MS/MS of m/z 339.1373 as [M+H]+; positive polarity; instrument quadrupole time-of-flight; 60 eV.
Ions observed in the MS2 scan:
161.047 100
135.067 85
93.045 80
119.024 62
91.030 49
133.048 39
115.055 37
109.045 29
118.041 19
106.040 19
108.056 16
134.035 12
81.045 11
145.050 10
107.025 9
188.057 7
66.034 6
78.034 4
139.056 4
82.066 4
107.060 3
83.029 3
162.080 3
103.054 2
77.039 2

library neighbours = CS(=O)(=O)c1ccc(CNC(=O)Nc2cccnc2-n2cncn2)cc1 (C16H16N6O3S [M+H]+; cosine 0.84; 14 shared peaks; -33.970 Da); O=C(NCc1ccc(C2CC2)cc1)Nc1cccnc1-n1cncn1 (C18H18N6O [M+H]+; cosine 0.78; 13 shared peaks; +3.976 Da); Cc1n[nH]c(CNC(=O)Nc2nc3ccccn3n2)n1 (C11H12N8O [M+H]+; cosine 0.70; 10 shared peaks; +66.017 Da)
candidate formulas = C17H15FN6O (+2.6 ppm), C14H21F3N2O2S (+7.2 ppm), C8H18F4N6O4 (-7.5 ppm), C9H22ClF3N6S (+9.7 ppm); 69 CHNOPSFCl formulas within 10 ppm
formula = C17H15FN6O
precursor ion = C17H16FN6O+
groups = urea, benzene ring, pyridine, aryl fluoride
smiles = O=C(Nc1cccnc1-n1cncn1)NC1CC1c1ccc(F)cc1
name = 3-[(1R,2S)-2-(4-fluorophenyl)cyclopropyl]-1-[2-(1H-1,2,4-triazol-1-yl)pyridin-3-yl]urea
